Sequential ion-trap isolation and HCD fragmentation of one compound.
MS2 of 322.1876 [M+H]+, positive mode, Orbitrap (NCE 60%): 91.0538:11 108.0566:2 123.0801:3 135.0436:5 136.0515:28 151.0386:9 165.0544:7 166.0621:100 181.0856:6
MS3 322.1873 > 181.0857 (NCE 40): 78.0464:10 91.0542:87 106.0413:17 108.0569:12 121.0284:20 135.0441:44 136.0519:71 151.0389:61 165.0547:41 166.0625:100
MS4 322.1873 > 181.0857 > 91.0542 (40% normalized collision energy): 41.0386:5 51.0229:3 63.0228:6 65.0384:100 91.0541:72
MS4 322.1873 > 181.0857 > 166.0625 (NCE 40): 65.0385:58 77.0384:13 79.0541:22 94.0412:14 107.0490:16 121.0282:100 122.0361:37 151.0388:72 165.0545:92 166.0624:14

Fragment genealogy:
C15H24N5O3+ -(C5H11N5)-> C10H13O3+ -(C3H6O3)-> C7H7+
C15H24N5O3+ -(C5H11N5)-> C10H13O3+ -(CH3)-> C9H10O3+
Formula: C15H23N5O3
Smiles: CCCCn1nnnc1NCc1ccc(OC)c(OC)c1OC
Name: 1-butyl-N-(2,3,4-trimethoxybenzyl)-1H-tetrazol-5-amine
